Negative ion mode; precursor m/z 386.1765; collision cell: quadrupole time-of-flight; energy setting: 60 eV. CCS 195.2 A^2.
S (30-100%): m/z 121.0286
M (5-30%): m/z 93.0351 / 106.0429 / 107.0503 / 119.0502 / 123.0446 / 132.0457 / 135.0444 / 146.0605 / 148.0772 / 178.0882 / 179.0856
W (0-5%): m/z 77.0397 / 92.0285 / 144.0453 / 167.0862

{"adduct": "[M-H]-", "formula": "C25H25NO3", "smiles": "O=C(CC(c1ccccc1)c1ccccc1)N1CCOC(c2cccc(O)c2)C1"}
